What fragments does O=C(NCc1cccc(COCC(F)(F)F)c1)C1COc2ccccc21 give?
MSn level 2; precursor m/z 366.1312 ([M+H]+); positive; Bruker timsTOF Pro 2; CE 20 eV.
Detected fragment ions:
[105.071:0.13; 120.081:0.03 C8H10N+; 131.050:0.03; 203.069:0.15 C10H10F3O+; 209.097:0.20; 221.097:0.25; 249.091:0.03 C17H13O2+; 266.118:1.00]
